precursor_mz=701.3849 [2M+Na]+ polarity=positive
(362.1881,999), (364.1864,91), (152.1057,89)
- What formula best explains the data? C17H29N3O2S
- Ion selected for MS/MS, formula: C34H58N6NaO4S2+
- Assign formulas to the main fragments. 152.1057 C7H15NNaO+
- What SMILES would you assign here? CN(CC1CCCC1O)C(=O)NCCc1csc(C(C)(C)C)n1
- State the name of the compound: 1-[2-(2-tert-butyl-1,3-thiazol-4-yl)ethyl]-3-[(2-hydroxycyclopentyl)methyl]-3-methylurea
- Instrument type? Bruker timsTOF Pro 2
- CE: stepped 20/40/60 eV
- CCS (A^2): 267.1
